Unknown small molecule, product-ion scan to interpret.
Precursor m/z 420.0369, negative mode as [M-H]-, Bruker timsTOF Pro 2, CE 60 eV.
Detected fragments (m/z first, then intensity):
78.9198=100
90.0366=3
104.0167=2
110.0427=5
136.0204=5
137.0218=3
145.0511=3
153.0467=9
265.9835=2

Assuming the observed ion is [M-H]-, M is 420.0369 + 1.0073 = 421.0442 Da.
Allowing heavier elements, C18H17BrFN3O3 fits at +1.1 ppm (RDBE 11).
Taking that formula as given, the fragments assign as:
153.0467 C7H6FN2O-, loss of C11H10BrNO2
136.0204 C7H3FNO-, loss of C11H13BrN2O2
110.0427 C6H5FN-, loss of C12H11BrN2O3
78.9198 Br-, loss of C18H16FN3O3; bromide
The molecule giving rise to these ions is Cc1ccc(Br)cc1C(=O)N(C)CC(=O)Nc1ccc(F)c(C(N)=O)c1 (C18H17BrFN3O3).
